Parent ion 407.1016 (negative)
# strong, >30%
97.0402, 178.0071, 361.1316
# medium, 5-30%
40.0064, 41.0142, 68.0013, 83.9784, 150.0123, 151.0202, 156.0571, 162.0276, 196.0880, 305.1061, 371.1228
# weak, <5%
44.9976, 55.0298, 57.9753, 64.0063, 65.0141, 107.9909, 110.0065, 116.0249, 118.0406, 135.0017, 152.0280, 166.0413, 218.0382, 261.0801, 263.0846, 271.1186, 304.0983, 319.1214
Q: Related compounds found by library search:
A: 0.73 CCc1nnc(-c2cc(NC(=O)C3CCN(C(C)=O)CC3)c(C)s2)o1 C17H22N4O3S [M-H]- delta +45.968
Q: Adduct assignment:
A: [M+Cl]-
Q: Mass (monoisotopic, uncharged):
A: 372.1322
Q: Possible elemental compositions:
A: C15H16F4N6O (+0.1 ppm), C17H22F2N2O3S (+0.7 ppm), C14H23F3N2O4S (-2.3 ppm), C16H21FN2O7 (-2.9 ppm), C12H17F5N6O2 (-3.0 ppm); 54 CHNOPSFCl formulas within 5 ppm
Q: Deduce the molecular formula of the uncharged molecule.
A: C15H16F4N6O
Q: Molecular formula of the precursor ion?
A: C15H16ClF4N6O-
Q: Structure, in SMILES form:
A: Cc1nc(N(C)CC2CN(c3cc(C(F)(F)F)ncn3)C2)[nH]c(=O)c1F
Q: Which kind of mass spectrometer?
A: Orbitrap ID-X, MSn scans merged into one pseudo-MS2
Q: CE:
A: merged NCE 15/20/40/60
